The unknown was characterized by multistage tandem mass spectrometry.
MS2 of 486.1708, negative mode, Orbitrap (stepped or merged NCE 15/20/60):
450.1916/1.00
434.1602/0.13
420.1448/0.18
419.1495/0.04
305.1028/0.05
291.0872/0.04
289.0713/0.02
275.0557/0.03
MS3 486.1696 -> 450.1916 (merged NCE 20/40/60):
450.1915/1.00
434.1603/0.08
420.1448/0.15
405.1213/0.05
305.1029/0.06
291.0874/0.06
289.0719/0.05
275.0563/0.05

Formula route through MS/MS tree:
C27H25ClN5O2- -(ClH)-> C27H24N5O2-
adduct	[M+Cl]-
formula	C27H25N5O2
smiles	COc1ccc2c(Nc3cc(NC(=O)c4cccc(C(C)(C)C#N)c4)ccc3C)ncnc2c1
